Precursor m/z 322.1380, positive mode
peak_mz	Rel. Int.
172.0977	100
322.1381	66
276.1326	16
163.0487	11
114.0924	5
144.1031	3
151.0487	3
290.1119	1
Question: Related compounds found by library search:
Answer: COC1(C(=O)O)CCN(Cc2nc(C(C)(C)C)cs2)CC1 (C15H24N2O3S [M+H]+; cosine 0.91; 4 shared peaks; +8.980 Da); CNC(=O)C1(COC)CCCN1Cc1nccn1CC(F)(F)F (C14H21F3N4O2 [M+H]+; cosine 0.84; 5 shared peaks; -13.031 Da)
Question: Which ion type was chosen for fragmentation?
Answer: [M+H]+
Question: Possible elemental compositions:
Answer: C13H18F3N3O3 (+2.2 ppm), C8H21F2N5O4S (+7.8 ppm), C16H23N3S2 (-8.1 ppm); 42 CHNOPSFCl formulas within 10 ppm
Question: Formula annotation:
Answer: C13H18F3N3O3
Question: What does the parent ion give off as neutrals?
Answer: CH2O2 (formic acid (or H2O + CO)) to 276.1326
Question: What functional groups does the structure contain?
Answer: carboxylic acid, methoxy, tertiary amine, pyrrolidine, imidazole, trifluoromethyl
Question: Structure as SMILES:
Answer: COCC1(C(=O)O)CCCN1Cc1nccn1CC(F)(F)F
Question: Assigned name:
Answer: 2-(methoxymethyl)-1-{[1-(2,2,2-trifluoroethyl)-1H-imidazol-2-yl]methyl}pyrrolidine-2-carboxylic acid
Question: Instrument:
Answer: Bruker timsTOF Pro 2
Question: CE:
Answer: 20 eV
Question: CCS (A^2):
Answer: 163.1
